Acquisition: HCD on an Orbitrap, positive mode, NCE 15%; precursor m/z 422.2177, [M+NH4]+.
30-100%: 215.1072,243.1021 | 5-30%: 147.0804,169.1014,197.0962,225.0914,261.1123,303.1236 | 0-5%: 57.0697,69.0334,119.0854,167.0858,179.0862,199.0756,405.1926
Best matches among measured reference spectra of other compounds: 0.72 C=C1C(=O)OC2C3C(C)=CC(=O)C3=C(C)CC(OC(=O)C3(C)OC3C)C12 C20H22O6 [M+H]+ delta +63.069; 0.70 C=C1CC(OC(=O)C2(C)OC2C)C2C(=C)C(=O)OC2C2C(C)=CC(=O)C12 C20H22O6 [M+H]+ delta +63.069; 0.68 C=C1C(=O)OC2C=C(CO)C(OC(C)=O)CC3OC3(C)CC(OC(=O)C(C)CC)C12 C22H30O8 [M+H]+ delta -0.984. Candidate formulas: C17H25N8O2P (+0.2 ppm), C22H28O7 (+0.9 ppm), C23H32O2S2 (-1.2 ppm), C15H34ClFN4OS2 (-1.9 ppm), C14H32N2O9S (+2.5 ppm); 61 CHNOPSFCl formulas within 5 ppm. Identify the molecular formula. C22H28O7. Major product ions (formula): 303.1236 C17H19O5+, 243.1021 C15H15O3+, 215.1072 C14H15O2+.
